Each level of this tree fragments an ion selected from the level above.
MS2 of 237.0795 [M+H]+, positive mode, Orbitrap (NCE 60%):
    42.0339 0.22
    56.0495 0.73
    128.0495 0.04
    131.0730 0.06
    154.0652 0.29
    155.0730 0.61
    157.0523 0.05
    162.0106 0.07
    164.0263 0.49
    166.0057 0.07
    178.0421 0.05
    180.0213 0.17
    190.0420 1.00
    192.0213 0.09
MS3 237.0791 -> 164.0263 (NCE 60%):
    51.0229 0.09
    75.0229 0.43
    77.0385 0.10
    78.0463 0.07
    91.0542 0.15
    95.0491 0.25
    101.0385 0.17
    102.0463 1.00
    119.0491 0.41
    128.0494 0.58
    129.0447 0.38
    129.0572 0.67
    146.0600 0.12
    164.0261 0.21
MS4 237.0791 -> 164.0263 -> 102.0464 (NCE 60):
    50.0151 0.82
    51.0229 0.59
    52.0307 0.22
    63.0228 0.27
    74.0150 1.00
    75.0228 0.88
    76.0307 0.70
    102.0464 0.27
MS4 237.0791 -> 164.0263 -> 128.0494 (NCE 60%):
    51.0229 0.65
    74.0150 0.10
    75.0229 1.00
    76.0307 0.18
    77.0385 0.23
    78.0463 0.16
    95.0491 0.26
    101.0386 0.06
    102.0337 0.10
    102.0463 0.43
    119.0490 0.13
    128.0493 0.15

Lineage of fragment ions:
C12H14ClN2O+ -(C3H7NO)-> C9H7ClN+ -(CHClN)-> C8H6+
C12H14ClN2O+ -(C3H7NO)-> C9H7ClN+ -(ClH)-> C9H6N+
{"formula": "C12H13ClN2O", "smiles": "O=C1Nc2cc(Cl)ccc2C12CCNCC2"}
